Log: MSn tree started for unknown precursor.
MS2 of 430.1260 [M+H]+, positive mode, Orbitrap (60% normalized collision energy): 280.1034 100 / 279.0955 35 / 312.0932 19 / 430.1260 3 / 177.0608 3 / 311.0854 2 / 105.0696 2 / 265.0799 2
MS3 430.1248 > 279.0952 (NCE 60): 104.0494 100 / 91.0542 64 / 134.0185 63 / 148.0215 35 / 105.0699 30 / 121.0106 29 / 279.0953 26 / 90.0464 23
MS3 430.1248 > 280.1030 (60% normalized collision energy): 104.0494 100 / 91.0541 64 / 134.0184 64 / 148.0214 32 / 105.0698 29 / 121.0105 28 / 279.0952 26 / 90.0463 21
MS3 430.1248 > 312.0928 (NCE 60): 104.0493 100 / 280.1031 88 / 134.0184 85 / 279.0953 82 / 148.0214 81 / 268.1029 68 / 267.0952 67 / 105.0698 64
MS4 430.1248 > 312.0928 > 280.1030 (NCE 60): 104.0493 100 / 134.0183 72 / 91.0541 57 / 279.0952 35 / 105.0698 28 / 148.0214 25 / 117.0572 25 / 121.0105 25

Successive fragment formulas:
C21H24N3O3S2+ -(C4H9NO3S)-> C17H15N2S+
- Assigned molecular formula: C21H23N3O3S2
- What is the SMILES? Cc1ccc(Nc2nc(-c3ccc(S(=O)(=O)N4CCOCC4)cc3)cs2)cc1C
- Name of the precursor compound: N-(3,4-dimethylphenyl)-4-[4-(4-morpholinylsulfonyl)phenyl]-1,3-thiazol-2-amine
